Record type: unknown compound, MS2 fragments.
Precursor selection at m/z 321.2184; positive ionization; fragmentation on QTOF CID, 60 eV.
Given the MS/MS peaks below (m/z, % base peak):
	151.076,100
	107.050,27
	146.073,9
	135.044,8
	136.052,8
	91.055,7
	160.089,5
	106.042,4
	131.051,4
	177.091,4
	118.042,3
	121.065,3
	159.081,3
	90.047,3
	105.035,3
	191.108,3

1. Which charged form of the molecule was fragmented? [M+H]+
2. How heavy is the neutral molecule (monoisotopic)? 320.2100
3. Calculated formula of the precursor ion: C18H29N2O3+
4. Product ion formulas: 160.089 C11H12O+; 151.076 C9H11O2+; 146.073 C10H10O+; 136.052 C8H8O2+; 135.044 C8H7O2+; 107.050 C7H7O+; 106.042 C7H6O+; 91.055 C7H7+
5. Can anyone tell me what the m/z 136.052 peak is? C8H8O2+
6. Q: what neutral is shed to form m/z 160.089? C7H17N2O2
7. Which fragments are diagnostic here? 121.065 = methoxybenzyl; 107.050 = hydroxybenzyl; 91.055 = benzyl/tropylium
8. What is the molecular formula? C18H28N2O3
9. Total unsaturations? 6
10. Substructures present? amide, methoxy, primary amine, benzene ring, piperidine
11. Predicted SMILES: COc1ccc(CCC2CCCCN2C(=O)C(C)N)cc1OC
12. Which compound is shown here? 2-amino-1-{2-[2-(3,4-dimethoxyphenyl)ethyl]piperidin-1-yl}propan-1-one
